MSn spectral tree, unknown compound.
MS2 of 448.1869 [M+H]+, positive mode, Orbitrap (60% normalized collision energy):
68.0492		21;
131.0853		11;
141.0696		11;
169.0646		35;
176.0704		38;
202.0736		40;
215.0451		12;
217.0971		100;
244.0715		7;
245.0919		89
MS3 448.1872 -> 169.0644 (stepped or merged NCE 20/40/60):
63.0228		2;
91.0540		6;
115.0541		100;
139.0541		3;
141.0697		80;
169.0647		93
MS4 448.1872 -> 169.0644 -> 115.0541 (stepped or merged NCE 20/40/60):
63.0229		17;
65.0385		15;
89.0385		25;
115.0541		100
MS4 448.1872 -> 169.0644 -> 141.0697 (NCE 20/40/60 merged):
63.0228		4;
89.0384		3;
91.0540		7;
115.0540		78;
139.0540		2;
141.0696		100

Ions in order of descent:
C25H26N3O5+ -(C13H17N3O4)-> C12H9O+ -(C3H2O)-> C9H7+
C25H26N3O5+ -(C13H17N3O4)-> C12H9O+ -(CO)-> C11H9+
formula: C25H25N3O5
smiles: n1(C)nc(-c2cc(OC)ccc2OC)cc1C(=O)N1CCC2(CC1)OC(=O)c1ccccc12
